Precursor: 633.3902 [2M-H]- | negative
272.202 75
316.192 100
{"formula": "C19H27NO3", "rdbe": "7", "smiles": "Cc1ccccc1C(C(=O)O)N1CCC(O)C(C2CCCC2)C1", "instrument": "Bruker timsTOF Pro 2", "collision_energy": "20 eV", "ccs": "254.0"}
